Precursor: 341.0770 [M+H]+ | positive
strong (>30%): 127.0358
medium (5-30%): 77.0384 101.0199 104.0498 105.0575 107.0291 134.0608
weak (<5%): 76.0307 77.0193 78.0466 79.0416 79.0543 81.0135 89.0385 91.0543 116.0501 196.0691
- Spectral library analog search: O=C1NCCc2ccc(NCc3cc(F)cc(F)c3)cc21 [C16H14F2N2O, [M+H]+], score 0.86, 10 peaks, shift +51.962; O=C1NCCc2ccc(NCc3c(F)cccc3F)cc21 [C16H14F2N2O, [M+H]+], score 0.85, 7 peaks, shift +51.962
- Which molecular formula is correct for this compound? C15H14F2N2O3S
- Ion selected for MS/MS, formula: C15H15F2N2O3S+
- Suggested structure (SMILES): NC(=O)c1cccc(CNS(=O)(=O)Cc2c(F)cccc2F)c1
- Instrument: Bruker timsTOF Pro 2
- CE: 60 eV
- Collision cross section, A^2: 172.4
